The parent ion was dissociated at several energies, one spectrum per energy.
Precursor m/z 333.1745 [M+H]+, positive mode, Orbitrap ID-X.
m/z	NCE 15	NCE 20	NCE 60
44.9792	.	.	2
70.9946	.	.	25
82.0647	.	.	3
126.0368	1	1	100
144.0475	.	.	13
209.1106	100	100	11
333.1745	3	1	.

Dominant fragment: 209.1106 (C11H17N2S+) at low energy, 126.0368 (C6H8NS+) at high energy.
Q: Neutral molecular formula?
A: C17H24N4OS
Q: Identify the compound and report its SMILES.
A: CCc1nc(CN2CCCCC2c2nnc(C3CCC3)o2)cs1
